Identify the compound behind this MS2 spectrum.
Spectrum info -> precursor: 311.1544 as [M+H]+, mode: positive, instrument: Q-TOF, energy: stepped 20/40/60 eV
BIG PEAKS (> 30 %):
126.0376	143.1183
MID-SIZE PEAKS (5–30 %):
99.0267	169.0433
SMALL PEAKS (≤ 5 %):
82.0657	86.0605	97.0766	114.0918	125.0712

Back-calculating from [M+H]+, 311.1544 - 1.0073 yields a neutral mass of 310.1471 Da.
Even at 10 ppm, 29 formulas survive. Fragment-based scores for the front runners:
C11H23FN4O3S -1.2 ppm, 87%
C14H22N4O2S +2.5 ppm, 100%
C12H27N2O3PS -2.8 ppm, 87%
C13H24ClFN2O3 +3.8 ppm, 66%
C12H24FN2O4P +4.4 ppm, 67%
The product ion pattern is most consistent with C14H22N4O2S (mass error +2.5 ppm, RDBE 6).
Reading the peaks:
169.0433 C7H9N2OS+, loss of C7H14N2O
143.1183 C7H15N2O+, loss of C7H8N2OS
126.0376 C6H8NS+, loss of C8H15N3O2
86.0605 C4H8NO+, loss of C10H15N3OS
Substructure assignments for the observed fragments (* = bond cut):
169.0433 *C(=O)NCc1ncc(CC)s1
143.1183 *N1CC2OCCN(C)C2C1
126.0376 *Cc1ncc(CC)s1
The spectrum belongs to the C14H22N4O2S compound CCc1cnc(CNC(=O)N2CC3OCCN(C)C3C2)s1.
